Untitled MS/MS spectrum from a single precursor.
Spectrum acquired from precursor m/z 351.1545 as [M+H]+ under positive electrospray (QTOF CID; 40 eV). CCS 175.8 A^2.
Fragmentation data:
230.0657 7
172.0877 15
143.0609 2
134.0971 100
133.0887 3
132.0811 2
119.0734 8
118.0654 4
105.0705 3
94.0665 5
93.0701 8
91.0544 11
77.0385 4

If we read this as [M+H]+, the neutral should be 351.1545 - 1.0073 = 350.1472 Da.
73 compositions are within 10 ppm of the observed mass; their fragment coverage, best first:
C16H17F3N6 +1.6 ppm, 100%
C17H22N2O6 -1.6 ppm, 100%
C13H19ClN10 -3.0 ppm, 100%
C18H18N6O2 -5.4 ppm, 100%
Both C16H17F3N6 and C17H22N2O6 annotate the same product ions, yet the formula is C16H17F3N6 (+1.6 ppm, RDBE 10).
Product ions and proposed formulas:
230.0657 C8H7F3N5+, loss of C8H11N
134.0971 C9H12N+, loss of C7H6F3N5
118.0654 C8H8N+, loss of C8H10F3N5
93.0701 C7H9+, loss of C9H9F3N6
91.0544 C7H7+, loss of C9H11F3N6; benzyl/tropylium
Possible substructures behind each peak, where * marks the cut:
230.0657 *CN(C)c1nc(C(F)(F)F)nc2[nH]cnc12
134.0971 *Cc1cccc(N(C)C)c1
118.0654 *c1cccc(N(C)C)c1
93.0701 *Cc1cccc(*)c1
The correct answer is N-{[3-(dimethylamino)phenyl]methyl}-N-methyl-2-(trifluoromethyl)-9H-purin-6-amine, C16H17F3N6, SMILES CN(C)c1cccc(CN(C)c2nc(C(F)(F)F)nc3[nH]cnc23)c1.
